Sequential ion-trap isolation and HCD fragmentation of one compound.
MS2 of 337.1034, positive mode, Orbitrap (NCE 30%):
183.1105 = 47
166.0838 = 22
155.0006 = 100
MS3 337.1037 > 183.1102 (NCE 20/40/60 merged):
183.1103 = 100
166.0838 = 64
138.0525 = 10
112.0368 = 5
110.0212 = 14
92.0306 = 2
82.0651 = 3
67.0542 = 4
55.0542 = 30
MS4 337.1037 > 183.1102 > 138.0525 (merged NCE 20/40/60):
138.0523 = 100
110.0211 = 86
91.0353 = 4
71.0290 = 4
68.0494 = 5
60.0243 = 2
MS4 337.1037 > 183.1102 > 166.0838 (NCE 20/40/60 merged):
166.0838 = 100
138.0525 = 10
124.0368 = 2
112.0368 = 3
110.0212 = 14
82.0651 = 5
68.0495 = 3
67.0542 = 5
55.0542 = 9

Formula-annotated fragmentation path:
C13H17ClF3N4O+ -(C6H3ClN2O)-> C7H14F3N2+ -(C2H7N)-> C5H7F3N+
C13H17ClF3N4O+ -(C6H3ClN2O)-> C7H14F3N2+ -(H3N)-> C7H11F3N+
adduct	[M+H]+
formula	C13H16ClF3N4O
smiles	C(=O)(NCC1CCN(CC(F)(F)F)C1)Nc1cncc(Cl)c1
